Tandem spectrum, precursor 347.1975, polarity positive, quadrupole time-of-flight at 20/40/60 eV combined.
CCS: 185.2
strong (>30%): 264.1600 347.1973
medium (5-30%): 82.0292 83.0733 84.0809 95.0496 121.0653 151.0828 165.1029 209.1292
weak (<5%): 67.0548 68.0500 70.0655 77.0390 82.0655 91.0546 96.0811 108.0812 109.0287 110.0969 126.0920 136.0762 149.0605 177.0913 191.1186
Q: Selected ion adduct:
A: [M+H]+
Q: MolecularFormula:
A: C19H26N2O4
Q: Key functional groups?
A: alcohol; tertiary amine; benzene ring; pyrrolidine
Q: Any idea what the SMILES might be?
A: CCOc1ccc(OCC(O)CN2CCCC2c2cc(C)no2)cc1
Q: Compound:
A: 1-(4-ethoxyphenoxy)-3-[2-(3-methyl-1,2-oxazol-5-yl)pyrrolidin-1-yl]propan-2-ol
